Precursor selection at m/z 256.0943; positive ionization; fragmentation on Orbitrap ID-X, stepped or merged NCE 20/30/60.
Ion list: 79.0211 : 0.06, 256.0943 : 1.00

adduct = [M+Na]+
neutral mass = 233.1052
candidate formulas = C13H15NO3 (-0.5 ppm), C8H16ClN5O (+3.2 ppm), C6H15N7OS (-3.4 ppm), C7H16N5O2P (+3.9 ppm); 5 CHNOPSFCl formulas within 5 ppm
formula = C13H15NO3
